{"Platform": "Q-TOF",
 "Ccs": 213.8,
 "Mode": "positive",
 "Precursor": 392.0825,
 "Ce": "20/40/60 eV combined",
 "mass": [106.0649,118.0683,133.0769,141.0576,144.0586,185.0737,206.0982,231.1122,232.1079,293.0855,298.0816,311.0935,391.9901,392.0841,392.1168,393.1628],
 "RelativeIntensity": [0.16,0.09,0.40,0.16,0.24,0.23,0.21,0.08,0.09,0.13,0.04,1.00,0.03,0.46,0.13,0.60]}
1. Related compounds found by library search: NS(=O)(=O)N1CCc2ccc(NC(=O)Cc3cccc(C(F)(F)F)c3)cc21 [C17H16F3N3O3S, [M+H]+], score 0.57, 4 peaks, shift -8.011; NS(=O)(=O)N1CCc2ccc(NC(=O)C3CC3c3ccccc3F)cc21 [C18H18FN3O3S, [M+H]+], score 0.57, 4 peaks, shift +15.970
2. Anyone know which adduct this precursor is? [M+H]+
3. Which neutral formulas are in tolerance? C18H18ClN3O3S (-1.3 ppm), C17H7F2N9O (+2.7 ppm), C12H16F3NO10 (+6.6 ppm), C12H16ClFN7O3P (+7.0 ppm), C10H12F2N9O4P (+8.8 ppm); 175 CHNOPSFCl formulas within 10 ppm
4. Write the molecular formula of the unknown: C18H18ClN3O3S
5. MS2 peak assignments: 311.0935 C18H16ClN2O+, 133.0769 C8H9N2+, 106.0649 C7H8N+
6. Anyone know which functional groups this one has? amide, aniline nitrogen, sulfonamide, benzene ring, aryl chloride
7. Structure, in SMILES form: NS(=O)(=O)N1CCc2ccc(NC(=O)C3CC3c3cccc(Cl)c3)cc21
8. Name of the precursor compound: rac-(1R,2R)-2-(3-chlorophenyl)-N-(1-sulfamoyl-2,3-dihydro-1H-indol-6-yl)cyclopropane-1-carboxamide
